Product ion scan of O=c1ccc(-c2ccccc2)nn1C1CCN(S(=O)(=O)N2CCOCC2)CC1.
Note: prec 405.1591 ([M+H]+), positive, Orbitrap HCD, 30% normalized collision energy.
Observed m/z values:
318.0905, 999 / 82.0646, 178 / 187.0497, 63
